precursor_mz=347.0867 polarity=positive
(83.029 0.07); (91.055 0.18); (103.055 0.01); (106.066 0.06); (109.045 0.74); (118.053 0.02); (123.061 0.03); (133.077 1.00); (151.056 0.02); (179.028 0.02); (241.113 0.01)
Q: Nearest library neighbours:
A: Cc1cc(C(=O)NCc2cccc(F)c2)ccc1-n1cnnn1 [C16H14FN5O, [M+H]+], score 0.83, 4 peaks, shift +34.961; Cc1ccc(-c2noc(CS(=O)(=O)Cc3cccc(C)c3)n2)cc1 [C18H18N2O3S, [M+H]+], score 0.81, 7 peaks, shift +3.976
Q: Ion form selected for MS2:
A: [M+H]+
Q: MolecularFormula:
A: C17H15FN2O3S
Q: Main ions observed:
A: 109.045 C7H6F+; 91.055 C7H7+
Q: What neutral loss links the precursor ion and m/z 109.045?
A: C10H10N2O3S
Q: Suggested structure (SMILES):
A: Cc1ccc(-c2noc(CS(=O)(=O)Cc3cccc(F)c3)n2)cc1
Q: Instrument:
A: Bruker timsTOF Pro 2
Q: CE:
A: 20/40/60 eV combined
Q: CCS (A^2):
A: 172.2
